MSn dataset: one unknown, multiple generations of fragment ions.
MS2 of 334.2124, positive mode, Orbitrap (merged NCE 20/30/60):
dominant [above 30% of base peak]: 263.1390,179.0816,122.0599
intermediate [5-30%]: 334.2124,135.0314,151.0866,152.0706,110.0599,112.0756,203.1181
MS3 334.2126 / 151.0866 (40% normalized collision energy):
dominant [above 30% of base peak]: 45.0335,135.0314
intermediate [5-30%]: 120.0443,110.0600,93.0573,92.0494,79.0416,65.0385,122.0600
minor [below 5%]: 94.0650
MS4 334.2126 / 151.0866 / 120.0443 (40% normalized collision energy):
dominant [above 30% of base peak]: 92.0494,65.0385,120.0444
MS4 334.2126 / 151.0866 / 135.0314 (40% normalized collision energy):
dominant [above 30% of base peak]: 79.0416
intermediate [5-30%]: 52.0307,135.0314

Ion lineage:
C18H28N3O3+, minus C10H17NO2 gives C8H11N2O+, minus CH5N gives C7H6NO+
Q: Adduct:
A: [M+H]+
Q: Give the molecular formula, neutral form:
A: C18H27N3O3
Q: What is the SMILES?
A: COC(=O)C(c1cccnc1)N1CCC(CO)(NCC2CC2)CC1
